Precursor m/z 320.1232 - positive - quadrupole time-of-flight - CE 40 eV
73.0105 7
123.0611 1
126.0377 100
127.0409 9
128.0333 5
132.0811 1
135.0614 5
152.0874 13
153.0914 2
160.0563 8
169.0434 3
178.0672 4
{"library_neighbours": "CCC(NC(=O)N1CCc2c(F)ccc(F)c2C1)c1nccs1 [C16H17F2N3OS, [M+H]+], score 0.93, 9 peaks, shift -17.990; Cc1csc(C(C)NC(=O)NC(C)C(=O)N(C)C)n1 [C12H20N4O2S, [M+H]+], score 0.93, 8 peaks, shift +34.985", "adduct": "[M+H]+", "candidate_formulas": "C16H18FN3OS (+1.4 ppm), C16H13N7O (-7.0 ppm), C11H21N5O2S2 (+7.1 ppm), C18H16F3NO (-7.8 ppm); 49 CHNOPSFCl formulas within 10 ppm", "formula": "C16H18FN3OS", "fragments": "178.0672 C10H9FNO+; 160.0563 C10H7FN+; 152.0874 C9H11FN+; 135.0614 C9H8F+; 126.0377 C6H8NS+", "smiles": "Cc1cnc(C(C)NC(=O)N2CCc3cc(F)ccc3C2)s1"}
